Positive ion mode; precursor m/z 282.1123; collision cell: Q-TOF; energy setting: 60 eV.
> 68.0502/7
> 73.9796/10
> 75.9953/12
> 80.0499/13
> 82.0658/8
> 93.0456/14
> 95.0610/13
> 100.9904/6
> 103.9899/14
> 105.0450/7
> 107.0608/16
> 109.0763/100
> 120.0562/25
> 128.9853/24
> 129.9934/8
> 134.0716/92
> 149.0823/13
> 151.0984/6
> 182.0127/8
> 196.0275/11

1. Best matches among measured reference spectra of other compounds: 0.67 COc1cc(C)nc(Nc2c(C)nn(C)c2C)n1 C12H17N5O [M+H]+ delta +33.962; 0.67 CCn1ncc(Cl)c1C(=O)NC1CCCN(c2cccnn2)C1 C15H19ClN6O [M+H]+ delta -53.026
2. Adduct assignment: [M+H]+
3. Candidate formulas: C12H16ClN5O (+2.4 ppm), C10H21ClN3O2P (-3.4 ppm), C11H20ClNO5 (+7.2 ppm), C8H20N5O2PS (-8.9 ppm), C15H12FN5 (-9.4 ppm); 30 CHNOPSFCl formulas within 10 ppm
4. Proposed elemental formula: C12H16ClN5O
5. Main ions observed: 128.9853 C4H2ClN2O+, 120.0562 C6H6N3+, 109.0763 C6H9N2+
6. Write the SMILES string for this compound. n1c(C)c(Nc2ncc(Cl)c(OCC)n2)c(C)n1C
